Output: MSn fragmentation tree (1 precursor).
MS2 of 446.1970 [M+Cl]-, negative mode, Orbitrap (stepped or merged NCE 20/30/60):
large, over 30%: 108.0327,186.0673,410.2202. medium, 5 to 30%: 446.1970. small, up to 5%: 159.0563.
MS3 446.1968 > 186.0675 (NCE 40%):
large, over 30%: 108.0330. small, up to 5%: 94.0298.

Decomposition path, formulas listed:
C22H29ClN5O3- -(C12H21ClN2O2)-> C10H8N3O-
{"formula": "C22H29N5O3", "smiles": "CCC(CC)C(=O)N1CCC(NC(=O)Nc2ccc(Oc3cccnc3)nc2)CC1"}
